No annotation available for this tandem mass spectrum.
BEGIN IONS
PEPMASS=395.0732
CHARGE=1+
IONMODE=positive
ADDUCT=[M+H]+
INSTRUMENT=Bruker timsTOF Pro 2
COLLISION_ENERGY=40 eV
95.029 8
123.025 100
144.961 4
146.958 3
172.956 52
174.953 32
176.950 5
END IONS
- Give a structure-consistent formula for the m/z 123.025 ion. C7H4FO+
- So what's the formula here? C19H17Cl2FN2O2
- IHD? 11
- Name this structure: 1-(2,3-dichlorobenzoyl)-4-(2-fluorobenzoyl)-1,4-diazepane
- Translate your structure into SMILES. C1CCN(C(=O)c2ccccc2F)CCN1C(=O)c1cccc(Cl)c1Cl
